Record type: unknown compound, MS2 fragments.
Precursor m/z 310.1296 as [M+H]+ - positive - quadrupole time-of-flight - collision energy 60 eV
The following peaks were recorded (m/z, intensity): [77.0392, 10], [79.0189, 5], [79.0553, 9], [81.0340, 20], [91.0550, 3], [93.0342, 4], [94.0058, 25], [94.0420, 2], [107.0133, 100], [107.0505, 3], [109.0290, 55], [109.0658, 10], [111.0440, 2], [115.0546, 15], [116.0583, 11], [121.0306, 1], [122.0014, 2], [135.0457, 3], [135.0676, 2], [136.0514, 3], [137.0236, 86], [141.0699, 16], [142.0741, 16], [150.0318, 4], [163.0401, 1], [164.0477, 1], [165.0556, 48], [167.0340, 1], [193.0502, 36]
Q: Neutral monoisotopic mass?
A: 309.1212
Q: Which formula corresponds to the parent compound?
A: C15H19NO6
Q: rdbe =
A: 7
Q: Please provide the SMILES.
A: COc1cc(C(=O)NCC(C)(C)C(=O)O)cc2c1OCCO2
Q: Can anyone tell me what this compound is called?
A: 3-[(8-methoxy-2,3-dihydro-1,4-benzodioxin-6-yl)formamido]-2,2-dimethylpropanoic acid
